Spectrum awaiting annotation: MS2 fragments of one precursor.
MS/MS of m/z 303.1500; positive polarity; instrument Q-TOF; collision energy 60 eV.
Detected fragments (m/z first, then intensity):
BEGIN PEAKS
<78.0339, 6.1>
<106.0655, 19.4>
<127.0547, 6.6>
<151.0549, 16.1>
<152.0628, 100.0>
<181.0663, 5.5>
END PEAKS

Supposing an [M+H]+ ion, M works out to 303.1500 - 1.0073 = 302.1427 Da.
Exam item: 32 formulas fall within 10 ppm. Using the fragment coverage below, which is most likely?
C17H19FN2O2 -1.1 ppm, 100%
C20H18N2O +2.7 ppm, 100%
C10H16F2N8O +4.0 ppm, 96%
C13H15FN8 +7.8 ppm, 96%
C17H22N2OS -8.5 ppm, 100%
Rather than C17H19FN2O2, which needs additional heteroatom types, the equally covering C20H18N2O is selected (+2.7 ppm, RDBE 13).
Fragment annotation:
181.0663 C13H9O+, loss of C7H10N2
152.0628 C12H8+, loss of C8H11N2O
151.0549 C12H7+, loss of C8H12N2O
106.0655 C7H8N+, loss of C13H11NO
78.0339 C5H4N+, loss of C15H15NO
Which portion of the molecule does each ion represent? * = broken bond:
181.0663 *C(=O)c1ccc(-c2ccccc2)cc1
152.0628 *c1ccc(-c2ccccc2)cc1
151.0549 *c1ccc(-c2ccccc2)cc1
106.0655 *CCc1ccccn1
Result: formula C20H18N2O, SMILES O=C(NCCc1ccccn1)c1ccc(-c2ccccc2)cc1
